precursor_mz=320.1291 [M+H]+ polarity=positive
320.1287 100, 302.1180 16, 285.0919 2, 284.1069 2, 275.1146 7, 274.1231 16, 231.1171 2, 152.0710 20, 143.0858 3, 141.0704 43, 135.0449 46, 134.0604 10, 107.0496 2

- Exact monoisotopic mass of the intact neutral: 319.1208
- Possible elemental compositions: C17H18FNO4 (-0.5 ppm), C20H17NO3 (+3.1 ppm), C12H21F4NO2S (-3.4 ppm), C12H21N3O5S (+5.1 ppm), C11H23ClFNO6 (+6.4 ppm); 46 CHNOPSFCl formulas within 10 ppm
- Identify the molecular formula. C20H17NO3
- Note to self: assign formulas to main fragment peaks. 302.1180 C20H16NO2+, 274.1231 C19H16NO+, 152.0710 C8H10NO2+, 143.0858 C11H11+, 141.0704 C11H9+, 135.0449 C8H7O2+, 134.0604 C8H8NO+
- What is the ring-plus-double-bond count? 13
- Any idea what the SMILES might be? c1ccc(CC(=O)NCc2ccc(C(=O)O)cc2)c2ccccc12
- Best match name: 4-{[2-(naphthalen-1-yl)acetamido]methyl}benzoic acid
- MS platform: Bruker timsTOF Pro 2
- Which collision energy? 20 eV
- Collision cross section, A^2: 179.4
